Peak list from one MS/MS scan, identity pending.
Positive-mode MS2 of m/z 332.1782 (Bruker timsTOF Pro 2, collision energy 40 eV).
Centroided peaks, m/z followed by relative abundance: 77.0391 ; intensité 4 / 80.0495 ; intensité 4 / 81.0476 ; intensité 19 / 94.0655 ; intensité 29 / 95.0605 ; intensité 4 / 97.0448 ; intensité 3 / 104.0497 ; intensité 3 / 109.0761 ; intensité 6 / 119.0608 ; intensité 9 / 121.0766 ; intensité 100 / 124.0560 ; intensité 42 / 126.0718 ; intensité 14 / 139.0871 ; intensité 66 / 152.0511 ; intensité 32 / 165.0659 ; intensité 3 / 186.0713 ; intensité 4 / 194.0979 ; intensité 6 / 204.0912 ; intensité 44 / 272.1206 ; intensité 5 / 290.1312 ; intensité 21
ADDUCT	[M+H]+
NEUTRAL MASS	331.1696
PRECURSOR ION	C18H23FN3O2+
FRAGMENTS	152.0511 C8H7FNO+, 139.0871 C7H11N2O+, 124.0560 C7H7FN+, 121.0766 C7H9N2+, 94.0655 C6H8N+
FORMULA	C18H22FN3O2
RDBE	9
GROUPS	amide, benzene ring, pyrazole, aryl fluoride
SMILES	Cc1ccc(NC(=O)C2CCOC2c2cnn(C(C)C)c2)cc1F
